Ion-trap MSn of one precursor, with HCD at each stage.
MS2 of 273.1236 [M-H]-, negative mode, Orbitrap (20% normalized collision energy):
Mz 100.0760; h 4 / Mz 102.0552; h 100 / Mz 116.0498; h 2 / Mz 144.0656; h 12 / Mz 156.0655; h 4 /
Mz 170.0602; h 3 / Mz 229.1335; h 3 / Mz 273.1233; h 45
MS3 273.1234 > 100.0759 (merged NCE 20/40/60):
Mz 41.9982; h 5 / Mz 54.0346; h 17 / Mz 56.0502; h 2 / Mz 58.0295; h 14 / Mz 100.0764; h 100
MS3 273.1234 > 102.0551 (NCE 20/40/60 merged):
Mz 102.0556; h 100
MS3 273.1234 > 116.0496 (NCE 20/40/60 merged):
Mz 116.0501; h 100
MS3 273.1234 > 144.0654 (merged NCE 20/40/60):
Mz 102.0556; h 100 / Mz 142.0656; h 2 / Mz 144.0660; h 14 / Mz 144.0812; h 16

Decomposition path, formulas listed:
C15H17N2O3- -(C10H7NO2)-> C5H10NO-
C15H17N2O3- -(C11H9NO)-> C4H8NO2-
C15H17N2O3- -(C7H11NO3)-> C8H6N-
What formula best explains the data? C15H18N2O3. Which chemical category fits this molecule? Organic acids and derivatives > Carboxylic acids and derivatives > Amino acids, peptides, and analogues. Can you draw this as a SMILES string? CCC(NC(=O)CCc1c[nH]c2ccccc12)C(=O)O.
